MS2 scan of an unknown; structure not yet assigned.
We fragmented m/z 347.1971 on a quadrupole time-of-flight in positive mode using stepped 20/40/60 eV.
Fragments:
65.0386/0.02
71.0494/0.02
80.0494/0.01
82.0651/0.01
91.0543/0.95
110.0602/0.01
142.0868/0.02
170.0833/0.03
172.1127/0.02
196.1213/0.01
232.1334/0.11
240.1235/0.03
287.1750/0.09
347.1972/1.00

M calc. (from [M+H]+): 347.1971 - 1.0073 = 346.1898 Da
Mass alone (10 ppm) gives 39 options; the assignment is C19H26N2O4, error +1.6 ppm, RDBE 8.
Fragment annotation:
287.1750 C17H23N2O2+, loss of C2H4O2
240.1235 C12H18NO4+, loss of C7H9N
232.1334 C14H18NO2+, loss of C5H9NO2
91.0543 C7H7+, loss of C12H20N2O4; benzyl/tropylium
These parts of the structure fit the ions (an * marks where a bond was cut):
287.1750 *C1(NC(=O)C2CCCO2)CCCN(Cc2ccccc2)C1
240.1235 *CCCC(C*)(NC(=O)C1CCCO1)C(=O)OC
232.1334 *C1(C(=O)OC)CCCN(Cc2ccccc2)C1
91.0543 *Cc1ccccc1
Best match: COC(=O)C1(NC(=O)C2CCCO2)CCCN(Cc2ccccc2)C1 [C19H26N2O4]
